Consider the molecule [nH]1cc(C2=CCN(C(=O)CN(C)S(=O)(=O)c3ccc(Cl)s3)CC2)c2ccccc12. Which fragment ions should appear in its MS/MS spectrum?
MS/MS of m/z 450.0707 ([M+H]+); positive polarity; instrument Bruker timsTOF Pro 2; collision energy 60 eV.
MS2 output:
#|Mass|Int.|annotation
1|117.0581|19|C8H7N+
2|132.9515|9|
3|165.0712|8|C13H9+
4|167.0736|100|
5|180.0814|20|C13H10N+
6|180.9184|27|C4H2ClO2S2+
7|181.0882|13|
8|182.0971|94|C13H12N+
Collision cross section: 208.4
